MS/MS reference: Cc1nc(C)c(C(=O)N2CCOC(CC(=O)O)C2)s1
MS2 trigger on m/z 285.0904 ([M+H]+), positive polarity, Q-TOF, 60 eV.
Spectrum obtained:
tall (30-100%):
70.9952	88.0396	112.0224	114.0374	140.0171
medium (5-30%):
70.0292	73.0105	84.0451	85.0284	86.0605	98.0599	98.9904	126.0378	127.0452	140.0536
short (0-5%):
78.0337	80.0499	101.0067	138.0376	169.0797
